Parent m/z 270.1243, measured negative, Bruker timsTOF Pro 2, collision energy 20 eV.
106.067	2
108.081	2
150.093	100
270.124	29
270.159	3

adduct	[M-H]-
formula	C15H17N3O2
fragments	150.093 C9H12NO-
smiles	Cc1ccc(C2CCCN2C(=O)Nc2ccncc2)o1
